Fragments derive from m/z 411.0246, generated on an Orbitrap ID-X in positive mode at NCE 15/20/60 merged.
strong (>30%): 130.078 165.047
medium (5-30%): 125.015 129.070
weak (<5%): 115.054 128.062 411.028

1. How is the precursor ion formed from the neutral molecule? [M+H]+
2. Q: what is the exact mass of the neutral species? 410.0178
3. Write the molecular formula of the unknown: C19H17Cl3N2S
4. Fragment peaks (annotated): 165.047 C10H10Cl+, 130.078 C10H10+, 129.070 C10H9+
5. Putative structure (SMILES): Clc1ccc(CCC(Cn2ccnc2)Sc2c(Cl)cccc2Cl)cc1
6. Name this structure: Butoconazole
